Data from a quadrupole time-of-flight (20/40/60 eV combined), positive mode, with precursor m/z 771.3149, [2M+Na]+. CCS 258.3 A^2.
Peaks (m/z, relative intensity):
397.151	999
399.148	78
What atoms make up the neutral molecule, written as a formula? C18H23ClN6O. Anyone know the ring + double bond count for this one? 10.
